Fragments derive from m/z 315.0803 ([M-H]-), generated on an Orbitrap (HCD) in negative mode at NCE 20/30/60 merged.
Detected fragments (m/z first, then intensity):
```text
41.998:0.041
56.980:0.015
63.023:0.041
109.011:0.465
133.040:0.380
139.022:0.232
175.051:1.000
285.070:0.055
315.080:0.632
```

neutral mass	316.0882
diagnostic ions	41.998 = cyanate
formula	C16H16N2O3S
rdbe	10
smiles	CC(=O)Nc1cccc(NC(=O)c2cc3c(s2)CCOC3)c1
